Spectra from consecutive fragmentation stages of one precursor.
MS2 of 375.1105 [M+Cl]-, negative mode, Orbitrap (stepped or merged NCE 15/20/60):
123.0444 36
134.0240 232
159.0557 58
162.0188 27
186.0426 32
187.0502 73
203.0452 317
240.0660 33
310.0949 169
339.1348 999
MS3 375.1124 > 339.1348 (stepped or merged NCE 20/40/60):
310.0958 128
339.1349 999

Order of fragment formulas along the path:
C19H20ClN2O4- -(ClH)-> C19H19N2O4-
Empirical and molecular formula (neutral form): C19H20N2O4. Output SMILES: CCOc1ccc(-c2n[nH]c(C)c2Oc2cccc(OC)c2)c(O)c1.
